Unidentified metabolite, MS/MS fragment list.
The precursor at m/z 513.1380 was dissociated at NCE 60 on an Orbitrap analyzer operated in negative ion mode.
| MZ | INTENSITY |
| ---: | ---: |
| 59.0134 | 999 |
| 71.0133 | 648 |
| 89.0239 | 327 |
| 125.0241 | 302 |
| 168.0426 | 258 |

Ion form [M+Cl]-; neutral M computed as 513.1380 - 34.9694 = 478.1686.
Entry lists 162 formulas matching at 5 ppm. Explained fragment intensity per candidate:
C20H30O13 -0.1 ppm, 100%
C16H26F4N4O8 -0.2 ppm, 100%
C14H23FN10O8 +0.3 ppm, 100%
Result: C20H30O13 (-0.1 ppm, RDBE 6). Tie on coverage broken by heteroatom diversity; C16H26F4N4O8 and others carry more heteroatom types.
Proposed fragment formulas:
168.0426 C8H8O4-, loss of C12H22ClO9
125.0241 C6H5O3-, loss of C14H25ClO10
89.0239 C3H5O3-, loss of C17H25ClO10
71.0133 C3H3O2-, loss of C17H27ClO11
59.0134 C2H3O2-, loss of C18H27ClO11; acetate or sugar cross-ring ion
The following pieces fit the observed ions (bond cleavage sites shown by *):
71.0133 *CC(O)C(*)O
What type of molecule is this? Organic oxygen compounds > Organooxygen compounds > Carbohydrates and carbohydrate conjugates
All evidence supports C20H30O13 with the connectivity O(CC1OC(Oc2cc(OC)c(OC)c(OC)c2)C(O)C(O)C1O)C1OCC(O)C(O)C1O.
